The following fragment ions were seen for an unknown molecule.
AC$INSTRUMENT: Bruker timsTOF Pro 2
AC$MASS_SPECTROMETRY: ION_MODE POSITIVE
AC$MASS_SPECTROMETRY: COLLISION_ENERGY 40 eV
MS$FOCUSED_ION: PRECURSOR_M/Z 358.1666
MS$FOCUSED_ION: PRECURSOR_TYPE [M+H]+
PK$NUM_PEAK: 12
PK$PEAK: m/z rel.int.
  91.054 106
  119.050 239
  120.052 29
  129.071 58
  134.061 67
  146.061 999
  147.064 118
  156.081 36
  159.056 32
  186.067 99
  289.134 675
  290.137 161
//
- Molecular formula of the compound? C21H19N5O
- Can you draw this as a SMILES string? N#CC1CN(C(=O)c2ccccc2Cn2cncn2)CC1c1ccccc1
